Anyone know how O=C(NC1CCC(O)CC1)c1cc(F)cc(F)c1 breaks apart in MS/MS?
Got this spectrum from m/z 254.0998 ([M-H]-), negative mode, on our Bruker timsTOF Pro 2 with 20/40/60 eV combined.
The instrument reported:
{"mass": [73.0082, 73.0113, 93.0144, 113.0208, 140.0708, 254.1002],
 "height": [24, 3, 65, 61, 11, 100]}
CCS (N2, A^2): 157.8
